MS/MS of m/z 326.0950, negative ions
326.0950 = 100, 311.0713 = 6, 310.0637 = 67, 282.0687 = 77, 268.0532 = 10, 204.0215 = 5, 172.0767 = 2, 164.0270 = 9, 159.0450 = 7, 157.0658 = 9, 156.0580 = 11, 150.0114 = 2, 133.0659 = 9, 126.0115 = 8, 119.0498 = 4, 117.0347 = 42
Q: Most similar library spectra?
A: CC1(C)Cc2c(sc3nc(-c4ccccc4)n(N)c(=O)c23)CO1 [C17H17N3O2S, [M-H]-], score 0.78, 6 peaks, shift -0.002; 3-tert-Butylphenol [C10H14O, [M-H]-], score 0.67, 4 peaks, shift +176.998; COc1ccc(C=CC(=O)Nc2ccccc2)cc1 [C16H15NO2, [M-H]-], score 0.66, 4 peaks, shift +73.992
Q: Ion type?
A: [M-H]-
Q: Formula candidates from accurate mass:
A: C9H16ClF2N7O2 (+0.2 ppm), C19H18ClNO2 (-1.0 ppm), C14H19Cl2N5 (+1.6 ppm), C13H13N9S (+2.5 ppm); 29 CHNOPSFCl formulas within 5 ppm
Q: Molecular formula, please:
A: C19H18ClNO2
Q: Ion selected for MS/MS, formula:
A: C19H17ClNO2-
Q: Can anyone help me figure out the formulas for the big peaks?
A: 310.0637 C18H13ClNO2-; 282.0687 C17H13ClNO-; 117.0347 C8H5O-
Q: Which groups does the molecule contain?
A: ketone; methoxy; aniline nitrogen; benzene ring; aryl chloride
Q: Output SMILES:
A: COc1ccc(C2CC(=O)C=C(Nc3ccc(Cl)cc3)C2)cc1
Q: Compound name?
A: 3-(4-chloroanilino)-5-(4-methoxyphenyl)-2-cyclohexen-1-one
Q: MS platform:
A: Orbitrap ID-X, MSn scans merged into one pseudo-MS2
Q: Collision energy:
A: stepped or merged NCE 20/40/45/60
